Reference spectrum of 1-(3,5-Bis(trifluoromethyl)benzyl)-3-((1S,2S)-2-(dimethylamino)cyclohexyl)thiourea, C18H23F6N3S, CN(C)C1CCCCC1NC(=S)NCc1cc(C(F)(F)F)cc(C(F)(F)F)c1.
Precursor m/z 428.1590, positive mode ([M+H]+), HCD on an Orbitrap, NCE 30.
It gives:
strong (>30%): 143.1536 383.1008
medium (5-30%): 98.0959 126.1271 185.1102 428.1592
